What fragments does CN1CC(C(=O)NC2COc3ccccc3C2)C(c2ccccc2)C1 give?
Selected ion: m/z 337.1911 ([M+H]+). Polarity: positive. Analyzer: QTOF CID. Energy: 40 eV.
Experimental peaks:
91.0548|4 [C7H7+]; 105.0705|12 [C8H9+]; 115.0550|3 [C9H7+]; 117.0707|27 [C9H9+]; 127.0549|27 [C10H7+]
129.0706|21 [C10H9+]; 131.0862|6 [C10H11+]; 133.0656|17 [C9H9O+]; 134.0977|3 [C9H12N+]; 145.0656|100 [C10H9O+]
158.0974|5 [C11H12N+]; 160.1128|12 [C11H14N+]; 170.0966|6 [C12H12N+]; 176.1079|3 [C11H14NO+]; 186.0916|3 [C12H12NO+]
188.1079|28 [C12H14NO+]; 337.1907|6 [C21H25N2O2+]
